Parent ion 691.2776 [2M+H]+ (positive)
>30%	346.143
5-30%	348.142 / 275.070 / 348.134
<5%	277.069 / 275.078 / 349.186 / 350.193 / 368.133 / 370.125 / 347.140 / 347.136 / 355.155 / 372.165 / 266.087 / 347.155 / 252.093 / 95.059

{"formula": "C17H20ClN5O", "smiles": "CCCN(Cc1nnc(-c2ccccc2Cl)o1)Cc1c[nH]nc1C", "instrument": "Bruker timsTOF Pro 2", "collision_energy": "20 eV", "ccs": "251.8"}
